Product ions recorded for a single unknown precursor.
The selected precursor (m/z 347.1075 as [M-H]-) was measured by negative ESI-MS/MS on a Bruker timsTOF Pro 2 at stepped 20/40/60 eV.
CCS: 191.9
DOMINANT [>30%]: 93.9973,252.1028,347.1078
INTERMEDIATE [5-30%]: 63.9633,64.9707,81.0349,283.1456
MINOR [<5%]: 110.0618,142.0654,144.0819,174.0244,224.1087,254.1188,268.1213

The [M-H]- assignment implies a neutral mass of 347.1075 + 1.0073 = 348.1148 Da.
Taking C17H20N2O4S from the 92 candidates at 10 ppm (+1.1 ppm error, RDBE 9).
Main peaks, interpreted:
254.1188 C16H16NO2-, loss of CH3NO2S
252.1028 C16H14NO2-, loss of CH5NO2S
110.0618 C6H8NO-, loss of C11H11NO3S
93.9973 CH4NO2S-, loss of C16H15NO2
81.0349 C5H5O-, loss of C12H14N2O3S
64.9707 HO2S-, loss of C17H18N2O2
63.9633 O2S-, loss of C17H19N2O2
Bond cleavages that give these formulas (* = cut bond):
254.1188 *c1cc(C(=O)NCC2(c3ccccc3)CC2)c(C)o1
252.1028 *c1cc(C(=O)NCC2(c3ccccc3)CC2)c(C)o1
93.9973 *S(=O)(=O)NC
81.0349 *c1cc(*)c(C)o1
Confirmed: c1(C2(CNC(=O)c3cc(S(=O)(=O)NC)oc3C)CC2)ccccc1 (C17H20N2O4S).
